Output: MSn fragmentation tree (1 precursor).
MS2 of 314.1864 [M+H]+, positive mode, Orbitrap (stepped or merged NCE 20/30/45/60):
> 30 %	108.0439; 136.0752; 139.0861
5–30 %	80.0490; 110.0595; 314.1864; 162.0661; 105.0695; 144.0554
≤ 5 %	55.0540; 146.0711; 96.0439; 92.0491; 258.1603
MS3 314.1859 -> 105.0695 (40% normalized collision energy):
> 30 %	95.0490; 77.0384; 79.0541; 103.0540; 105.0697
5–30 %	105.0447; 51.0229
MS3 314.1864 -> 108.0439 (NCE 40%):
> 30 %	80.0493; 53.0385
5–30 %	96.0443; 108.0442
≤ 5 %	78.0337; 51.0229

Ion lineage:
C18H24N3O2+ -(C10H15N3O2)-> C8H9+
C18H24N3O2+ -(C12H18N2O)-> C6H6NO+
1. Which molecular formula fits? C18H23N3O2
2. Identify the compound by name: 3-[(2-ETHOXYPYRIDIN-3-YL)METHYL]-3-METHYL-1-(2-PHENYLETHYL)UREA
3. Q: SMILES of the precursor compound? C(=O)(NCCc1ccccc1)N(C)Cc1cccnc1OCC
